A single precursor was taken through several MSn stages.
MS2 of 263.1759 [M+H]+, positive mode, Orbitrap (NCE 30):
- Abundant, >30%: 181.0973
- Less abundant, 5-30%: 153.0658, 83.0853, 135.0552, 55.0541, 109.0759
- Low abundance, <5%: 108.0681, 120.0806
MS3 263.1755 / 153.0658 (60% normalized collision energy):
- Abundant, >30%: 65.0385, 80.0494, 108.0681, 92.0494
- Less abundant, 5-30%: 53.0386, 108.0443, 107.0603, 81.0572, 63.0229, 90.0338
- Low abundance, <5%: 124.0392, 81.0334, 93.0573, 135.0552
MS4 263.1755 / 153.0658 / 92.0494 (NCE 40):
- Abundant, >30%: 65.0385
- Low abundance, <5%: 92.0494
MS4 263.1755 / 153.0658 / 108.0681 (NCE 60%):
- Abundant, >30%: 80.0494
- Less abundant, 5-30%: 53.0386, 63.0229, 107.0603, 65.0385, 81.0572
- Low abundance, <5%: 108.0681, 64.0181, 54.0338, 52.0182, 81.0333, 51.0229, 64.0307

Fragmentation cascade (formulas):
C15H23N2O2+, minus C8H14 gives C7H9N2O2+, minus CH3NO2 gives C6H6N+
C15H23N2O2+, minus C8H14 gives C7H9N2O2+, minus CHO2 gives C6H8N2+
1. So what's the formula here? C15H22N2O2
2. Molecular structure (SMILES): CCOC(=O)c1ccc(NC2CCCCC2)c(N)c1
3. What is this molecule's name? Ferrostatin-1
